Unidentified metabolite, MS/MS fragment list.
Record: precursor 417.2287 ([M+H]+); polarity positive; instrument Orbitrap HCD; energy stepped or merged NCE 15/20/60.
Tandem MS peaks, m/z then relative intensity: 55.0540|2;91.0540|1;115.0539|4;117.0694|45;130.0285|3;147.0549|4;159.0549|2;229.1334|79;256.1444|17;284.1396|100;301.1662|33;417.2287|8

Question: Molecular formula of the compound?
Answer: C25H28N4O2
Question: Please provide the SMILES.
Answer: O=C(Cn1nc(N2CCCCCC2)c2ccccc2c1=O)NC1CCc2ccccc21
Question: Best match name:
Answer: 2-[4-(AZEPAN-1-YL)-1-OXO-1,2-DIHYDROPHTHALAZIN-2-YL]-N-(2,3-DIHYDRO-1H-INDEN-1-YL)ACETAMIDE
